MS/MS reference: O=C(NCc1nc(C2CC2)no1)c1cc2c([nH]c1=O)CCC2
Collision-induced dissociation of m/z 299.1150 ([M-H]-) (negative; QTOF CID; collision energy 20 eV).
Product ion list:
S (> 30 %) | 159.0561 [C9H7N2O-] 189.0670 [C10H9N2O2-] 214.0625 232.0733 299.1152 [C15H15N4O3-]
M (5–30 %) | 133.0769 [C8H9N2-] 134.0613 [C8H8NO-] 177.0669 [C9H9N2O2-] 178.0509 188.0825
CCS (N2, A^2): 179.8
